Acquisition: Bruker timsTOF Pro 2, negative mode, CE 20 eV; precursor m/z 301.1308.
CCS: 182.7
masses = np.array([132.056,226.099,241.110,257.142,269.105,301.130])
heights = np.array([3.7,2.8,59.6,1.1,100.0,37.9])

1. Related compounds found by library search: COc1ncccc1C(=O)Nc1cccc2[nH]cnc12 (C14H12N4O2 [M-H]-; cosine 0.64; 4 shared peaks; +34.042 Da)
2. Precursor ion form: [M-H]-
3. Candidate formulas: C15H18N4O3 (+0.6 ppm), C15H21ClF2N2 (+6.4 ppm), C10H24FN2O5P (-8.6 ppm), C13H17F3N4O (+8.7 ppm), C11H14N10O (+9.5 ppm); 34 CHNOPSFCl formulas within 10 ppm
4. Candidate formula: C15H18N4O3
5. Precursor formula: C15H17N4O3-
6. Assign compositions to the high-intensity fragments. 269.105 C14H13N4O2-, 241.110 C13H13N4O-
7. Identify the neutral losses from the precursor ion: CH4O (methanol) to 269.105
8. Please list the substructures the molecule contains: ester, amide, methoxy, pyridine, piperidine, imidazole
9. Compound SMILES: c12nccc(C(=O)N3CCC(C)CC3C(=O)OC)c1nc[nH]2
10. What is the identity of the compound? methyl 1-{3H-imidazo[4,5-b]pyridine-7-carbonyl}-4-methylpiperidine-2-carboxylate
